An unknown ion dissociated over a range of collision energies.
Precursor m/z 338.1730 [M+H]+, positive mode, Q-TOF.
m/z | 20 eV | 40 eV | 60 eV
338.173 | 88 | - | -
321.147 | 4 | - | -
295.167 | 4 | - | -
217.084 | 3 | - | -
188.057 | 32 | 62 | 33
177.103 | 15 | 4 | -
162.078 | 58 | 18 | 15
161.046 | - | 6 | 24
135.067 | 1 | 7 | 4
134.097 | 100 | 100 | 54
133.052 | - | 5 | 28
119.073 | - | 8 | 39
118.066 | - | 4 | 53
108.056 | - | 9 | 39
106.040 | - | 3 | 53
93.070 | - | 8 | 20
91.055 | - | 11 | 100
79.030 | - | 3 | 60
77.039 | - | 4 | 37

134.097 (C9H12N+) dominates at low energy and 91.055 (C7H7+) at high energy.
FRAGMENTS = 188.057 C8H6N5O+, 177.103 C10H13N2O+, 162.078 C7H8N5+, 134.097 C9H12N+, 119.073 C8H9N+, 118.066 C8H8N+, 93.070 C7H9+, 91.055 C7H7+
FORMULA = C17H19N7O
SMILES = c1c(CNC(=O)Nc2cnn(-c3ncccn3)c2)cccc1N(C)C
